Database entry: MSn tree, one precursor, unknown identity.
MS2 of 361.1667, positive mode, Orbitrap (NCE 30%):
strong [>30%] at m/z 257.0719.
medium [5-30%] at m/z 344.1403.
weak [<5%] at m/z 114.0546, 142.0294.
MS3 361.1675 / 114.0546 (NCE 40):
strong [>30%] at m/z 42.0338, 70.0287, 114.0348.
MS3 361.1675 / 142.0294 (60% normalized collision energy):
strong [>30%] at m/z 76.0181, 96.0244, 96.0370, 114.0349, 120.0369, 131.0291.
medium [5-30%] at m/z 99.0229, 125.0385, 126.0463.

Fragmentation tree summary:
C18H22FN4O3+, minus C13H14FN3O gives C5H8NO2+
ADDUCT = [M+NH4]+
FORMULA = C18H18FN3O3
SMILES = Cc1ccc(NC(=O)c2ccc(F)cn2)cc1C(=O)N1CCOCC1
